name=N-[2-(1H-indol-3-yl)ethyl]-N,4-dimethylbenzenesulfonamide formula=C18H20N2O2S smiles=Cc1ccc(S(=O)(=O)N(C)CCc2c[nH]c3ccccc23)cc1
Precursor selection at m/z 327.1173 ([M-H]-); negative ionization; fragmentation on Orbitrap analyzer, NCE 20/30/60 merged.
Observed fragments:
mz,intensity,formula
63.962,4,O2S-
64.970,10,HO2S-
93.996,5,CH4NO2S-
118.065,2,C8H8N-
120.081,18,
123.027,2,
184.043,100,C8H10NO2S-
327.116,8,C18H19N2O2S-
